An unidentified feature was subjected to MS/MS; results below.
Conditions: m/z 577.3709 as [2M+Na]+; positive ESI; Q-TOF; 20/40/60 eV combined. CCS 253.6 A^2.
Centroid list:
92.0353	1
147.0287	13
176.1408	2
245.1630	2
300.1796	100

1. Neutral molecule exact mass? 277.1903
2. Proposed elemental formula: C14H23N5O
3. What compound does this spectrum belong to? N-(1-methyl-1H-1,2,3-triazol-4-yl)-1-(propan-2-yl)-2-azaspiro[3.4]octane-2-carboxamide
4. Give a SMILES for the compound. C1(C(C)C)N(C(=O)Nc2cn(C)nn2)CC12CCCC2
